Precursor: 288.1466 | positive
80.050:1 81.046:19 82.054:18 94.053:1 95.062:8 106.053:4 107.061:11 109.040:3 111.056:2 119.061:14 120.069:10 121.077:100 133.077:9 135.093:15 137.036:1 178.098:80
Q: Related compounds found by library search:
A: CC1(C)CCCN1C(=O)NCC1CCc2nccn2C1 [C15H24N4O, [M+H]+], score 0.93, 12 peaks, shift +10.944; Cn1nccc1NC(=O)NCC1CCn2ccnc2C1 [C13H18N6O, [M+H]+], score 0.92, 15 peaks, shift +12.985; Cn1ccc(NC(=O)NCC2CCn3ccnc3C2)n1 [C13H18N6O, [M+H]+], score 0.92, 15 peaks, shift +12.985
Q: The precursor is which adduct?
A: [M+H]+
Q: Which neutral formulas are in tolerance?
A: C12H22N3O3P (-1.9 ppm), C14H17N5O2 (+3.8 ppm), C8H19F2N5O4 (-4.1 ppm), C11H23F2NO3S (+9.2 ppm); 19 CHNOPSFCl formulas within 10 ppm
Q: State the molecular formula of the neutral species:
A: C14H17N5O2
Q: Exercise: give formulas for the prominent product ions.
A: 178.098 C9H12N3O+, 135.093 C8H11N2+, 121.077 C7H9N2+, 82.054 C4H6N2+, 81.046 C4H5N2+
Q: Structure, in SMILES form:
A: COc1ccc(C(=O)NCC2CCc3nccn3C2)nn1
Q: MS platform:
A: Bruker timsTOF Pro 2
Q: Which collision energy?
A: 60 eV
